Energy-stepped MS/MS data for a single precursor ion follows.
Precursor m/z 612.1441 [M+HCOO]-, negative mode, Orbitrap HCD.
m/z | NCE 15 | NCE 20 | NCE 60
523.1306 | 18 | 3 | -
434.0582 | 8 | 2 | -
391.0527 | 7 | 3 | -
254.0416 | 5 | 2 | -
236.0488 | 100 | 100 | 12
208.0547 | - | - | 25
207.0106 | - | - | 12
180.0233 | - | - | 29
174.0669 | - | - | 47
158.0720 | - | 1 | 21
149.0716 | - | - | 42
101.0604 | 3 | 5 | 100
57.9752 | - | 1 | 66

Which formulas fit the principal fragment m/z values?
523.1306 C22H27N4O7S2-; 208.0547 C9H10N3OS-; 180.0233 C7H6N3OS-; 149.0716 C8H9N2O-; 101.0604 C5H9O2-; 57.9752 CNS-
Deduce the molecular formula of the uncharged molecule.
C23H29N5O8S2
Can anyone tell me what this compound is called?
Cefcapene pivoxil
Assigned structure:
CCC=C(C(=O)NC1C(=O)N2C(C(=O)OCOC(=O)C(C)(C)C)=C(COC(N)=O)CSC12)c1csc(N)n1
